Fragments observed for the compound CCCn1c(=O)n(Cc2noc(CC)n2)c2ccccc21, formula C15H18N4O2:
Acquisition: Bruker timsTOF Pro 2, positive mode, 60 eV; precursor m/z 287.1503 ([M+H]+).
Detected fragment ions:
92.0503 <216> 119.0613 <1000>(C7H7N2+) 129.0457 <22>(C8H5N2+) 134.0483 <84>(C7H6N2O+) 134.0719 <33> 146.0719 <29> 147.0559 <80>(C8H7N2O+) 162.0673 <27>
CCS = 165.1
